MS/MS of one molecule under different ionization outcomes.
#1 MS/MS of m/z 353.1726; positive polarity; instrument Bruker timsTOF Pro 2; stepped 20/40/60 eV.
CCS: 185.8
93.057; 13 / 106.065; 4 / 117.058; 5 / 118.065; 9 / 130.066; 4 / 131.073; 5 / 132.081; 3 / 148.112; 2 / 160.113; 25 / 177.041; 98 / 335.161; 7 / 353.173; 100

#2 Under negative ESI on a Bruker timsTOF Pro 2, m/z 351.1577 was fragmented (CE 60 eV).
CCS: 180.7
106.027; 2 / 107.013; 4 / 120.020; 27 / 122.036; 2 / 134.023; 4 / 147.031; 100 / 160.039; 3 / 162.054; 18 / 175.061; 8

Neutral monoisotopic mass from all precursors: 352.1653 from 353.1726 as [M+H]+, 352.1650 from 351.1577 as [M-H]-.
- Deduce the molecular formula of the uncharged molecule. C18H20N6O2
- Fragmentation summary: from the [M+H]+ precursor, 335.161 C18H19N6O+, 177.041 C7H5N4O2+, 160.113 C11H14N+, 118.065 C8H8N+, 93.057 C6H7N+
- What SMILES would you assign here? Cn1nc(C(=O)N2CCCC2CCc2ccccn2)c2nc[nH]c(=O)c21
